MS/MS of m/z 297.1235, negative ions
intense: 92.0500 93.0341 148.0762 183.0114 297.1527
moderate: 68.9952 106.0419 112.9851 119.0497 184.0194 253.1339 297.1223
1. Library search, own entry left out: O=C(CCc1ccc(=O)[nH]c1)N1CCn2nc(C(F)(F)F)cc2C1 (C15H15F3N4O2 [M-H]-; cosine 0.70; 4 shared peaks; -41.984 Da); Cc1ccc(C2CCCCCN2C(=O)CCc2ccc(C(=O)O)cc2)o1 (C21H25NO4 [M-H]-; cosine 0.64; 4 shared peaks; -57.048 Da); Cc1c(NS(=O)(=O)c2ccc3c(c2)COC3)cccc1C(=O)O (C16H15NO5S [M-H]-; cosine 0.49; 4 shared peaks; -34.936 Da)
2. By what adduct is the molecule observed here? [M-H]-
3. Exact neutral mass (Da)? 298.1317
4. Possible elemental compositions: C12H18F4N2O2 (+1.1 ppm), C12H27ClN2S2 (+1.2 ppm), C17H18N2O3 (-3.2 ppm), C10H23N2O6P (+4.7 ppm), C15H17F3N2O (+5.0 ppm); 17 CHNOPSFCl formulas within 5 ppm
5. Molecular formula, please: C17H18N2O3
6. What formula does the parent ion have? C17H17N2O3-
7. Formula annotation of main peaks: 253.1339 C16H17N2O-; 148.0762 C9H10NO-; 119.0497 C8H7O-; 93.0341 C6H5O-; 92.0500 C6H6N-
8. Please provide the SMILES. O=C(O)c1cccc2c1OCCN(CCc1cccnc1)C2
9. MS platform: Orbitrap ID-X
10. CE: NCE 20/45/60 merged
